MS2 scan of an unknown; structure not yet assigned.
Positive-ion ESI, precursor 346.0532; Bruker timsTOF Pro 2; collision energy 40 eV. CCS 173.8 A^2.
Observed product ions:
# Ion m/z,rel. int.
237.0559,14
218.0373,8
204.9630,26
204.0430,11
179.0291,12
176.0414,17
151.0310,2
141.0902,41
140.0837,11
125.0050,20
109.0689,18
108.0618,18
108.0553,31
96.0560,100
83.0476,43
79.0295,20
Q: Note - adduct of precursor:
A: [M+H]+
Q: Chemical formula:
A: C12H15N3O5S2
Q: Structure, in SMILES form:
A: COCCn1ccc(NS(=O)(=O)c2cc(C)c(C(=O)O)s2)n1
